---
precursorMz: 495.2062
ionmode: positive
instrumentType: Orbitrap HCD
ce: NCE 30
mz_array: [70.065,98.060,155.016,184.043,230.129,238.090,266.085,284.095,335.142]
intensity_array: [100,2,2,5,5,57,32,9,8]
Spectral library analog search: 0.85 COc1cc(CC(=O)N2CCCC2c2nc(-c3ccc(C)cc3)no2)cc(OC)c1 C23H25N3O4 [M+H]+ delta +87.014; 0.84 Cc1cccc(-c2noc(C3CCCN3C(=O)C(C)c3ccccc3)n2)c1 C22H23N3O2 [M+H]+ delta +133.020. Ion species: [M+H]+. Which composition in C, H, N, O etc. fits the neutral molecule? C26H30N4O4S. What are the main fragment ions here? 335.142 C17H23N2O3S+, 266.085 C13H16NO3S+, 238.090 C12H16NO2S+, 230.129 C13H16N3O+, 184.043 C8H10NO2S+, 70.065 C4H8N+. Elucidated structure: O=S(=O)(c1ccc(C)cc1)N1CCCC(C(=O)N2CCCC2c2nc(-c3ccccc3C)no2)C1. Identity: 1-(4-METHYLBENZENESULFONYL)-3-{2-[3-(2-METHYLPHENYL)-1,2,4-OXADIAZOL-5-YL]PYRROLIDINE-1-CARBONYL}PIPERIDINE.
